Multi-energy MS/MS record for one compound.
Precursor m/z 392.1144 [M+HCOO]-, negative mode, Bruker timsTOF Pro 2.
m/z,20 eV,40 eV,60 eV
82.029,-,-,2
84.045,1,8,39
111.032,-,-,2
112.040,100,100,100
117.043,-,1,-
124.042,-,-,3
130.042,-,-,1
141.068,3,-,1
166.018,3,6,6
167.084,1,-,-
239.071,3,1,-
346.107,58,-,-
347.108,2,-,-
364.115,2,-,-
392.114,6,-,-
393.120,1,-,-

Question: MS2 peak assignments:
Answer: 346.107 C16H17ClN5O2-; 112.040 C5H6NO2-; 84.045 C4H6NO-
Question: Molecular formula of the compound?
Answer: C16H18ClN5O2
Question: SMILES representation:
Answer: C1(N2CC(C(=O)NC)CC2=O)CN(c2nc(C)c(C#N)cc2Cl)C1
